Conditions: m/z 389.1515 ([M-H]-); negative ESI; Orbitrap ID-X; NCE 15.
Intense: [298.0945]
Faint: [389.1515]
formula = C23H22N2O4
smiles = CCOc1cc(C=NNc2ccccc2C(=O)O)ccc1OCc1ccccc1
